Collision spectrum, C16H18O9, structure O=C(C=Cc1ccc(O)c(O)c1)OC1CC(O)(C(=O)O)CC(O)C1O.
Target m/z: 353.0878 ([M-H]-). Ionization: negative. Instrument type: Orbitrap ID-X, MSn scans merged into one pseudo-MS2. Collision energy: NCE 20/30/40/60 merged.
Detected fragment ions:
59.014 5
85.029 21
93.034 7
134.037 23
135.045 70
179.035 28
191.056 100
353.087 13
